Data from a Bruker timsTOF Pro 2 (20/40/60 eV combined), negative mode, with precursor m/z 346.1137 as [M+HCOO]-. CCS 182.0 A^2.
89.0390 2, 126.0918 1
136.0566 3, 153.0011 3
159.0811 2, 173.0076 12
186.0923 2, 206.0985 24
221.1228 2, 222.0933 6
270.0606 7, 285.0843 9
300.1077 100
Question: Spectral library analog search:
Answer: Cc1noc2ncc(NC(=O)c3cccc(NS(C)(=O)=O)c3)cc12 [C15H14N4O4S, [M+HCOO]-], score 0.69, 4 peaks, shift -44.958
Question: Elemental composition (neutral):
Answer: C14H20FNO3S
Question: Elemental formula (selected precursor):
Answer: C15H21FNO5S-
Question: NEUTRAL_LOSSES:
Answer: CH2O2 (formic acid from the adduct) to 300.1077
Question: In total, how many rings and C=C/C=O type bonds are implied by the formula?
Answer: 5
Question: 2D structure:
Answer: CCCCC(=O)NC(C)c1ccc(S(C)(=O)=O)c(F)c1
